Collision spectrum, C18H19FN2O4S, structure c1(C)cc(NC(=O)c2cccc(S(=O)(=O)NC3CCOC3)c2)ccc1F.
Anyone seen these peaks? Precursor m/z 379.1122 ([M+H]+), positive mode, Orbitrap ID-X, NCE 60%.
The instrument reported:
[
	41.039=17
	43.054=14
	69.033=21
	70.065=52
	71.049=98
	104.026=14
	105.033=73
	121.028=20
	165.070=12
	168.996=47
	180.081=37
	184.007=38
	184.990=36
	188.051=100
	190.065=12
	202.066=97
	208.076=96
	227.074=13
	228.082=11
	229.090=13
]
